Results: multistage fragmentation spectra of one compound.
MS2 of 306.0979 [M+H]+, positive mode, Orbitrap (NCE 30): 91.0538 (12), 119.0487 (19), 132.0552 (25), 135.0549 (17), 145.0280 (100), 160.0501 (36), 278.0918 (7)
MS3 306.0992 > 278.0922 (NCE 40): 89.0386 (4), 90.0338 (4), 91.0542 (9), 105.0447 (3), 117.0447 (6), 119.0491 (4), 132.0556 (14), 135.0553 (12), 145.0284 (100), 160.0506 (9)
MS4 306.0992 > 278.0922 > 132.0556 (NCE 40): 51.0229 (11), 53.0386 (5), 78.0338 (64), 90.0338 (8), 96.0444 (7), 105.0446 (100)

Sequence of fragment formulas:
C16H12N5O2+ -(N2)-> C16H12N3O2+
Candidate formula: C16H11N5O2. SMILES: O=C(Nc1cccc(-c2nn[nH]n2)c1)c1cc2ccccc2o1.
